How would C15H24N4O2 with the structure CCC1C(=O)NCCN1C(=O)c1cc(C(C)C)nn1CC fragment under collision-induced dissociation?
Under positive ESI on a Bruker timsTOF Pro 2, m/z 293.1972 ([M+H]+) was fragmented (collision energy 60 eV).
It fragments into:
over 30%: 137.072 [C7H9N2O+] | 5 to 30%: 136.088 [C7H10N3+] 122.049 [C6H6N2O+] 94.053 [C5H6N2+] 95.025 [C4H3N2O+] | up to 5%: 94.041 95.061 [C5H7N2+] 121.064 180.114 [C9H14N3O+] 79.055 120.057 [C6H6N3+] 165.104 [C9H13N2O+]
